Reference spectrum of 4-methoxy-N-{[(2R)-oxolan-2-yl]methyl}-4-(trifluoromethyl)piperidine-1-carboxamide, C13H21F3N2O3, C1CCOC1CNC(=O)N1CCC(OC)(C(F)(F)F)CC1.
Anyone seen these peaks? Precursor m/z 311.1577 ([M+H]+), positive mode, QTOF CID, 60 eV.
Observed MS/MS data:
strong (>30%): 77.020 [C3H3F2+] 83.030 95.030 103.036 [C5H5F2+] 115.036 [C6H5F2+] 132.062 [C6H8F2N+]
medium (5-30%): 96.081 [C6H10N+] 152.069 [C6H9F3N+]
